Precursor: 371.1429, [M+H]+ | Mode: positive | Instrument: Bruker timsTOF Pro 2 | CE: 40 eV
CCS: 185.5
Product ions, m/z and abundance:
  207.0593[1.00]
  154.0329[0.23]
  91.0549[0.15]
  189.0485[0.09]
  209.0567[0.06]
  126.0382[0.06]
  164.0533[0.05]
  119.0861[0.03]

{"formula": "C20H22N2O3S", "smiles": "c1(C(C)OC(=O)C(CC)c2ccccc2)nc2sc(C)c(C)c2c(=O)[nH]1"}
